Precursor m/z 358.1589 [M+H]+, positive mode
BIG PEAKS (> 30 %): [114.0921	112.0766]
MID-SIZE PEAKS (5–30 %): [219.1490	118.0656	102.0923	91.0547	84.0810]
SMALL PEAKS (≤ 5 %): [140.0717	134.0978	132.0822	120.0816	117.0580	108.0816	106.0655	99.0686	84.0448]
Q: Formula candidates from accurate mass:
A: C19H23N3O2S (+1.5 ppm), C10H23N5O9 (+5.7 ppm), C12H20FN9OS (+5.8 ppm), C16H27N3O2S2 (-8.0 ppm); 68 CHNOPSFCl formulas within 10 ppm
Q: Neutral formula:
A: C19H23N3O2S
Q: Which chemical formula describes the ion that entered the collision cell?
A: C19H24N3O2S+
Q: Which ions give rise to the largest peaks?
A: 114.0921 C6H12NO+; 112.0766 C6H10NO+; 91.0547 C7H7+
Q: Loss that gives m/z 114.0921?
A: C13H12N2OS
Q: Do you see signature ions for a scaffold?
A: 91.0547 = benzyl/tropylium
Q: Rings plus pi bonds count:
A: 10
Q: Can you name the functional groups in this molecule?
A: amide, tertiary amine, thioether, benzene ring, pyridine, morpholine
Q: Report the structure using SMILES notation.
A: CC1COCCN1CC(=O)Nc1cccc(CSc2ccccn2)c1
Q: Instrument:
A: Bruker timsTOF Pro 2
Q: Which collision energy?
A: 60 eV
Q: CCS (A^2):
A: 185.1
